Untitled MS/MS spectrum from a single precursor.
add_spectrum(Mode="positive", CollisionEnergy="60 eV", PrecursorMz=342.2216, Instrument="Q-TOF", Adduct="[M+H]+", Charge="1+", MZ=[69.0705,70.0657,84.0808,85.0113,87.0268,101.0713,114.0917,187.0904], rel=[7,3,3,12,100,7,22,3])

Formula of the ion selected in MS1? C17H32N3O2S+
Major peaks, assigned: 114.0917 C6H12NO+, 87.0268 C4H7S+, 85.0113 C4H5S+
Which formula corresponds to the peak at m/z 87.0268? C4H7S+
Loss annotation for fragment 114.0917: C11H20N2OS
Write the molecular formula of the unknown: C17H31N3O2S
Suggested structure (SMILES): CN(C(=O)N(CCN1CCOCC1)C1CCSC1)C1CCCC1
